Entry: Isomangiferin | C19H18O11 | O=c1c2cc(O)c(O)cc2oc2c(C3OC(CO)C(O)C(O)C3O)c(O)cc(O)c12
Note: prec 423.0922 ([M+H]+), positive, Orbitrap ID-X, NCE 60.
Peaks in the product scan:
# abundant (above 30% of base peak)
273.0394	274.0473	303.0502
# less abundant (5-30%)
233.0446	245.0446	246.0525	249.0395	256.0367	257.0446	261.0393	285.0396	287.0553	299.0549	313.0708
# low abundance (below 5%)
215.0343	217.0499	253.0497	260.0315	298.0475	327.0499
